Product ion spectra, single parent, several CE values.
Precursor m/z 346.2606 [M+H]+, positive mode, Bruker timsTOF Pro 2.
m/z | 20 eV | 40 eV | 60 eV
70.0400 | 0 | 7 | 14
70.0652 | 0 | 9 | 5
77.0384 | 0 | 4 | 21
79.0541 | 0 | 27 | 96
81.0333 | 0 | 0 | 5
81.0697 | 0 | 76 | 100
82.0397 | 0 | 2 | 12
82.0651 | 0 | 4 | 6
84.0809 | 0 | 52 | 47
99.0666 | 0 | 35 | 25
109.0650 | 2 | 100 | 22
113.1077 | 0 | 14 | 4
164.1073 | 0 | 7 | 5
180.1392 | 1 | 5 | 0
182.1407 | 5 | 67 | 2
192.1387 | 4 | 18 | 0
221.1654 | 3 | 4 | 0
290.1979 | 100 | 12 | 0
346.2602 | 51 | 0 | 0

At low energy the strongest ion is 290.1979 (C15H24N5O+), but at high energy 81.0697 (C6H9+) outgrows it.
{"fragments": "290.1979 C15H24N5O+; 192.1387 C12H18NO+; 182.1407 C8H16N5+; 113.1077 C6H13N2+; 109.0650 C7H9O+; 99.0666 C3H7N4+; 84.0809 C5H10N+; 82.0397 C3H4N3+", "formula": "C19H31N5O", "smiles": "CC(C)(C)n1ncnc1CNC1CCN(C(=O)C2CC23CCC3)CC1"}
